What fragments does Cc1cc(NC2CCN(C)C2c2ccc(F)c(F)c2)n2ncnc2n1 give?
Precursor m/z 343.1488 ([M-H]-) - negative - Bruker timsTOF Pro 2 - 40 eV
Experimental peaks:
major: 133.0516 [C6H5N4-]	148.0624 [C6H6N5-]	174.0789 [C8H8N5-]	186.0776 [C9H8N5-]	187.0868 [C9H9N5-] | moderate: 83.0366	113.0208 [C6H3F2-]	147.0673 [C7H7N4-]	159.0663 [C8H7N4-]	188.0946 [C9H10N5-]	343.1500 [C17H17F2N6-] | minor: 106.0432	127.0365 [C7H5F2-]	132.0569	147.0545 [C6H5N5-]	188.0986
Collision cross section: 184.1
